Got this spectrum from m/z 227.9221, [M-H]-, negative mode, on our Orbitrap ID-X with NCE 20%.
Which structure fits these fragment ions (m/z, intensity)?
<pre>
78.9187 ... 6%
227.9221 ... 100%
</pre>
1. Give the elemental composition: C8H5BrClN
2. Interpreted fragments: 78.9187 Br-
3. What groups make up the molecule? benzene ring, indole, aryl chloride, aryl bromide
4. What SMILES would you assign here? Clc1c[nH]c2cc(Br)ccc12
5. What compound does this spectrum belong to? 6-bromo-3-chloro-1H-indole
